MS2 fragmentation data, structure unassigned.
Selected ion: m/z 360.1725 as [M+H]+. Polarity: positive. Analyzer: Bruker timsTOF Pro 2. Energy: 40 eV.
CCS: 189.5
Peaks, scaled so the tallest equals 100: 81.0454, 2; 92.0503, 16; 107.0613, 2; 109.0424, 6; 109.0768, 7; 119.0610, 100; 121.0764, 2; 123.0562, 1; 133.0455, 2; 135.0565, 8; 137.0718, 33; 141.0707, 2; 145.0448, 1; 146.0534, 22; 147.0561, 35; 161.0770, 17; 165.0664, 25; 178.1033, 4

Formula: C19H22FN3O3
Name: N-{3-[(3-fluorophenyl)methyl]-3-hydroxycyclobutyl}-3-(oxolan-3-yl)-1H-pyrazole-4-carboxamide
Smiles: O=C(NC1CC(O)(Cc2cccc(F)c2)C1)c1c[nH]nc1C1CCOC1
